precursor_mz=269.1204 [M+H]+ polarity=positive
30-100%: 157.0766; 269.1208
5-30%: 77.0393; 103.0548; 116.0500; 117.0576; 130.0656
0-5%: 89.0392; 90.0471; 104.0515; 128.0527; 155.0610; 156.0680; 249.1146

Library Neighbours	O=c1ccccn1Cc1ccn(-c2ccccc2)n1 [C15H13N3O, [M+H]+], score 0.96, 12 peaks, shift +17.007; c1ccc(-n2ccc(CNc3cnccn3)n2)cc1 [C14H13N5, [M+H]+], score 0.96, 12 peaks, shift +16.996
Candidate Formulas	C12H14F2N4O (-1.7 ppm), C15H13FN4 (+2.6 ppm), C7H20N6OS2 (-3.3 ppm), C10H16N6OS (+9.3 ppm); 20 CHNOPSFCl formulas within 10 ppm
Formula	C15H13FN4
Precursor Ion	C15H14FN4+
Fragments	157.0766 C10H9N2+, 156.0680 C10H8N2+, 77.0393 C6H5+
Smiles	c1cn(-c2ccccc2)nc1CNc1ccncc1F
Name	3-fluoro-N-[(1-phenyl-1H-pyrazol-3-yl)methyl]pyridin-4-amine
Instrument	Bruker timsTOF Pro 2
Collision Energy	20/40/60 eV combined
Ccs	166.1
